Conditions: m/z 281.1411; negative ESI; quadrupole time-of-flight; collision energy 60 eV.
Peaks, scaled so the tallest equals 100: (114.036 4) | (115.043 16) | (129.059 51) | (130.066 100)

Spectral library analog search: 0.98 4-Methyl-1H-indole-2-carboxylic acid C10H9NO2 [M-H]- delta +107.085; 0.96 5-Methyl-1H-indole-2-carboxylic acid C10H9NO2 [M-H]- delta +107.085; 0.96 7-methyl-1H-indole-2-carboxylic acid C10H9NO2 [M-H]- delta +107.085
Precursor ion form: [M-H]-
Candidate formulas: C16H18N4O (+1.1 ppm), C11H18F4N4 (+5.7 ppm), C10H23ClN4O3 (+8.9 ppm); 19 CHNOPSFCl formulas within 10 ppm
From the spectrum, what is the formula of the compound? C16H18N4O
Molecular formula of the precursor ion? C16H17N4O-
MS2 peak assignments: 130.066 C9H8N-; 129.059 C9H7N-; 115.043 C8H5N-
Loss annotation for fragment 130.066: C7H9N3O
Output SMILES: Cc1ccc2[nH]c(C(=O)Nc3c(C)nn(C)c3C)cc2c1
Record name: 5-methyl-N-(1,3,5-trimethyl-1H-pyrazol-4-yl)-1H-indole-2-carboxamide
